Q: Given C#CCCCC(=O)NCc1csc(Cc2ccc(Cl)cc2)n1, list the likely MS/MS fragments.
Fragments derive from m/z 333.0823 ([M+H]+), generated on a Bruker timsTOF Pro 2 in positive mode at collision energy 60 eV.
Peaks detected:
INTENSE | 125.0156 [C7H6Cl+]
MODERATE | 70.9950, 89.0386 [C7H5+], 112.0219 [C5H6NS+], 113.0296 [C5H7NS+], 128.0533, 237.0312
FAINT | 83.9900 [C3H2NS+], 86.0056 [C3H4NS+], 98.9997, 126.0372, 140.0170 [C6H6NOS+], 253.0617
